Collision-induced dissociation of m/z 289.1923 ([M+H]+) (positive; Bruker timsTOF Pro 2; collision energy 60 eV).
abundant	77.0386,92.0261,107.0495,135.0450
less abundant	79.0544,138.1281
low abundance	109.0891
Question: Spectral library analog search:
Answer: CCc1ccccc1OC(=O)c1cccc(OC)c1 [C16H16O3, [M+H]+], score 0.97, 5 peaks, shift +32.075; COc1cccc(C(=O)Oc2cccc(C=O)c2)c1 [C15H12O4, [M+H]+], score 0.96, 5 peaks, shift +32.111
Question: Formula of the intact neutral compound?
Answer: C17H24N2O2
Question: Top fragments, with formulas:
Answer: 138.1281 C9H16N+; 135.0450 C8H7O2+; 107.0495 C7H7O+; 92.0261 C6H4O+; 77.0386 C6H5+
Question: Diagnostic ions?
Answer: 135.0450 = methylenedioxybenzyl or methoxybenzoyl; 77.0386 = phenyl
Question: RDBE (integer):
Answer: 7
Question: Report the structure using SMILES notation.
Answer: COc1ccc(C(=O)NCC2CCN(C3CC3)CC2)cc1
